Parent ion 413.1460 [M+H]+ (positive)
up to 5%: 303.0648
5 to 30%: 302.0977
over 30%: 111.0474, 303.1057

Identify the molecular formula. C26H18F2N2O. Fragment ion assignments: 303.1057 C20H14FNO+, 302.0977 C20H13FNO+, 111.0474 C6H6FN+. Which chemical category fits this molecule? Benzenoids > Anthracenes. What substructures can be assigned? ketone, benzene ring, pyridine, aryl fluoride. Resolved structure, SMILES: O=C1c2ccccc2C(Cc2ccnc(F)c2)(Cc2ccnc(F)c2)c2ccccc21. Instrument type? Orbitrap ID-X. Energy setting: NCE 30%.
